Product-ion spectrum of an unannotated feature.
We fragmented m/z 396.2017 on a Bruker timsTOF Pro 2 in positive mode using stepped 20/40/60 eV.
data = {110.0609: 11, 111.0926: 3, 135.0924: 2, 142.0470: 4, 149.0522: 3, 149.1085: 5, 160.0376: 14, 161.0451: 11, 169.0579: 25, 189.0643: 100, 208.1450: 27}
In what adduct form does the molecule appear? [M+H]+. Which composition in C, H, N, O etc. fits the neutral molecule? C19H24F3N5O. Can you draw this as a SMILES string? Cc1nn(C)c(C)c1C1C(CNCc2ncccc2C(F)(F)F)CC(=O)N1C.
